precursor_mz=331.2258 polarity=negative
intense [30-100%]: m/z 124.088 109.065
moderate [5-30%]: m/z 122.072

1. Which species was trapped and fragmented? [M-H]-
2. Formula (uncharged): C17H28N6O
3. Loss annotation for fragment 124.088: C11H17N3O
4. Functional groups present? urea; pyrazole
5. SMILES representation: CCc1cc(NC(=O)NC(C)c2cn(C(C)(C)C)nc2C)n(C)n1
6. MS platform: Bruker timsTOF Pro 2
7. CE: 40 eV
8. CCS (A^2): 195.8
